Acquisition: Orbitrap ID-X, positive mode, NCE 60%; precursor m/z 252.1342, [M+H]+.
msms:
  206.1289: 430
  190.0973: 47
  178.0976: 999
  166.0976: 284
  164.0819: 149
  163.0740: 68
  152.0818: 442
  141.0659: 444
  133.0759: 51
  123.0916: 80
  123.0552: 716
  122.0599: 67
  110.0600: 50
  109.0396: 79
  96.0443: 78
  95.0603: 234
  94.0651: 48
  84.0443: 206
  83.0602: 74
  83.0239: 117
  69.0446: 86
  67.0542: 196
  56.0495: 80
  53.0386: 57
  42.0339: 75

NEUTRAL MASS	251.1270
FORMULA	C12H17N3O3
FRAGMENTS	206.1289 C11H16N3O+; 178.0976 C9H12N3O+; 166.0976 C8H12N3O+; 152.0818 C7H10N3O+; 123.0552 C6H7N2O+
NAME	1-(4-methoxy-6-methylpyrimidin-2-yl)piperidine-3-carboxylic acid
SMILES	COc1cc(C)nc(N2CCCC(C(=O)O)C2)n1
